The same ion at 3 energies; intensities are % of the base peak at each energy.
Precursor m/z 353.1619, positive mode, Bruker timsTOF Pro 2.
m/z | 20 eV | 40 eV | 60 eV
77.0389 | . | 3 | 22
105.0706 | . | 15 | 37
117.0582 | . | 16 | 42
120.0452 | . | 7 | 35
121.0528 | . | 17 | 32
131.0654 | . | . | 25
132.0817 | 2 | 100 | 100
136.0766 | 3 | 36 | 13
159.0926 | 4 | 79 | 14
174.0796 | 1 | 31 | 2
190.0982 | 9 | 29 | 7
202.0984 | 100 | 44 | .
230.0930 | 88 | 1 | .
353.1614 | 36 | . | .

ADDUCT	[M+H]+
FORMULA	C19H20N4O3
SMILES	c1nc(=O)n(CC(=O)Nc2ccccc2OC)n1-c1cc(C)ccc1C
NAME	2-[2-(2,5-dimethylphenyl)-5-oxo-2,5-dihydro-1H-1,2,4-triazol-1-yl]-N-(2-methoxyphenyl)acetamide
